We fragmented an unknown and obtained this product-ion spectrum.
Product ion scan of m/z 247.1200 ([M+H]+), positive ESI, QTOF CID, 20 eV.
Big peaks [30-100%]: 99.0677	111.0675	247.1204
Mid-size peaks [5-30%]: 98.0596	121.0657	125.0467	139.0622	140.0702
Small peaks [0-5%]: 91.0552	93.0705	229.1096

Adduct [M+H]+ -> M = 247.1200 - 1.0073 = 246.1127 Da
There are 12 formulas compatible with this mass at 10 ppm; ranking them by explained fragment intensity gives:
C9H15FN4O3 -0.4 ppm, 100%
C10H19N2O3P -2.5 ppm, 100%
C12H14N4O2 +4.3 ppm, 100%
C9H18N4O2S -9.4 ppm, 100%
C7H15ClN8 +7.7 ppm, 99%
Equal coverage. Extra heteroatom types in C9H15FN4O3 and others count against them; C12H14N4O2 stands (+4.3 ppm, RDBE 8).
So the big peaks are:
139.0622 C5H7N4O+, loss of C7H8O
125.0467 C4H5N4O+, loss of C8H10O
121.0657 C8H9O+, loss of C4H6N4O
111.0675 C4H7N4+, loss of C8H8O2
99.0677 C3H7N4+, loss of C9H8O2
Substructure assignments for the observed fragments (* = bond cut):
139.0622 *CC(=O)Nc1nncn1C
125.0467 *C(=O)Nc1nncn1C
121.0657 *COc1ccc(C)cc1
99.0677 *Nc1nncn1C
Candidate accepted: Cc1ccc(OCC(=O)Nc2nncn2C)cc1, C12H14N4O2.
